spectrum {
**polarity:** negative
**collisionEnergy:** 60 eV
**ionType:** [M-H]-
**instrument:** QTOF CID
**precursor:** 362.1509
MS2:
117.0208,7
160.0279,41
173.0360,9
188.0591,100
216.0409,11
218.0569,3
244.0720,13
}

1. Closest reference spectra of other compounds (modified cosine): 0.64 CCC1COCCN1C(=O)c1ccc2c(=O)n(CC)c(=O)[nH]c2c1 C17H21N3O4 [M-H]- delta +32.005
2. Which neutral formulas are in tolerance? C21H21N3O3 (-0.3 ppm), C18H22FN3O4 (-3.5 ppm), C9H27FN7O3PS (-9.9 ppm); 69 CHNOPSFCl formulas within 10 ppm
3. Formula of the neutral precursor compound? C21H21N3O3
4. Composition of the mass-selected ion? C21H20N3O3-
5. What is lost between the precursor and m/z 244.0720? C9H10
6. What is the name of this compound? N-(2,3-dihydro-1H-inden-1-yl)-3-ethyl-N-methyl-2,4-dioxo-1,2,3,4-tetrahydroquinazoline-7-carboxamide
7. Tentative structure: [nH]1c(=O)n(CC)c(=O)c2ccc(C(=O)N(C)C3CCc4ccccc43)cc12
